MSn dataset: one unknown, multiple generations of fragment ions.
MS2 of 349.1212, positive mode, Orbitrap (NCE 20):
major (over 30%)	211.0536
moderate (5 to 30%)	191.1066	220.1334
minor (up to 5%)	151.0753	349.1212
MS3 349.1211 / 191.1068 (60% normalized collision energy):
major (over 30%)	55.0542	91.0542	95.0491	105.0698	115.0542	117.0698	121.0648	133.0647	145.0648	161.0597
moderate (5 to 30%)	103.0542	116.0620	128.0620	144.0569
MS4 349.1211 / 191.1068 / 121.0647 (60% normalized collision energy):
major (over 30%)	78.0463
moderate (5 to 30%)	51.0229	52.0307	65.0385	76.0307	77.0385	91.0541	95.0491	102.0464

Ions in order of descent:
C17H21N2O4S+, minus C5H6N2O2S gives C12H15O2+, minus C4H6O gives C8H9O+
Adduct: [M+H]+
Formula: C17H20N2O4S
Smiles: c1(C(=O)O)csc(CN2CCCC2c2ccc(OC)cc2OC)n1
